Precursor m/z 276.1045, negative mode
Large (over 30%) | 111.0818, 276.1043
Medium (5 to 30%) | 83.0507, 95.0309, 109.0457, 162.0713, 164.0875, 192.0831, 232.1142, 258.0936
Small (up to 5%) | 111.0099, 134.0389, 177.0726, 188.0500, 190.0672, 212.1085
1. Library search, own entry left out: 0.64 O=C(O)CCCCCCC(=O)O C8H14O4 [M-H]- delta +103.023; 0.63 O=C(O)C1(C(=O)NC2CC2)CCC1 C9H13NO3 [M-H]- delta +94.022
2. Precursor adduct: [M-H]-
3. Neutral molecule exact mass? 277.1114
4. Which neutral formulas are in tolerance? C6H18F2N5O3P (+0.9 ppm), C8H16FN7OS (-1.2 ppm), C15H16FNO3 (+1.3 ppm), C12H17F2NO4 (-2.8 ppm); 21 CHNOPSFCl formulas within 10 ppm
5. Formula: C15H16FNO3
6. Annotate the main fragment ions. 232.1142 C14H15FNO-; 192.0831 C11H11FNO-; 164.0875 C10H11FN-
7. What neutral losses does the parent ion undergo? CO2 (carbon dioxide) to 232.1142
8. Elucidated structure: O=C(O)C1CC1C(=O)N(Cc1cccc(F)c1)C1CC1
9. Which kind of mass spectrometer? Bruker timsTOF Pro 2
10. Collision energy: 20 eV
11. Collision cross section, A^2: 163.9
